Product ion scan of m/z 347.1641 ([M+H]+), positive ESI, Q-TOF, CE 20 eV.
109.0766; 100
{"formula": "C18H23ClN4O", "fragments": "109.0766 C6H9N2+", "rdbe": "9", "smiles": "Cc1nn(C)cc1CN1CCN(C(=O)Cc2cccc(Cl)c2)CC1"}
